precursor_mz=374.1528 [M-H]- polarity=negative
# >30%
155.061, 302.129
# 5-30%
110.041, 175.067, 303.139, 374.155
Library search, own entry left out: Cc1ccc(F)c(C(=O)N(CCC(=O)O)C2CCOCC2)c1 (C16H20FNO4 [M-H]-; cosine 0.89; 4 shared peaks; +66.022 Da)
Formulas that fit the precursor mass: C12H28ClFN5O3P (-0.4 ppm), C19H22FN3O4 (+1.7 ppm), C15H21N9OS (+2.9 ppm), C11H27ClFN7O2S (-5.0 ppm); 83 CHNOPSFCl formulas within 10 ppm
Based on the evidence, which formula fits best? C19H22FN3O4
What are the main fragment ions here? 302.129 C19H16N3O-; 175.067 C10H8FN2-; 155.061 C10H7N2-
Q: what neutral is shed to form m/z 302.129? FH5O3
Which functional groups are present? carboxylic acid, amide, benzene ring, pyrazole, aryl fluoride
Please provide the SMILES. Cc1c(C(=O)N(CCC(=O)O)C2CCOCC2)cnn1-c1ccccc1F
Instrument: Bruker timsTOF Pro 2
Which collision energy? 20/40/60 eV combined
Collision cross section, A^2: 199.0
